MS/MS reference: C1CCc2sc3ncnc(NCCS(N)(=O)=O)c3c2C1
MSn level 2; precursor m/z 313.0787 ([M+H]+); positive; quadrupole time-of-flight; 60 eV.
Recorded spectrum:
232.091 / 25, 218.076 / 21, 205.067 / 19, 204.060 / 100, 202.044 / 8, 190.046 / 44, 189.049 / 13, 189.036 / 9, 188.053 / 9, 178.048 / 5, 177.049 / 13, 163.033 / 8, 160.023 / 18, 143.061 / 6, 133.011 / 7
